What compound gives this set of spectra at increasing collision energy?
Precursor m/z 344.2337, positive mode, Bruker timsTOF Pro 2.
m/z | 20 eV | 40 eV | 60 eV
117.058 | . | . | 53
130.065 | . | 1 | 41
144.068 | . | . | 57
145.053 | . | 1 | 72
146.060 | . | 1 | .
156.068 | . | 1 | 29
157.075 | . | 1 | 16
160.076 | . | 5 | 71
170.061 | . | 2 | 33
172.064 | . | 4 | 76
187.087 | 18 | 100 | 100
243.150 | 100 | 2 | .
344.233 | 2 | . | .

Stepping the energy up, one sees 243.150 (C15H19N2O+) lose its lead to 187.087 (C11H11N2O+).
The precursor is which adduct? [M+H]+
Composition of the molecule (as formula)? C20H29N3O2
Proposed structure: COc1cccc(-c2nn(C(C)(C)C)cc2CNC2CCC(O)C2)c1
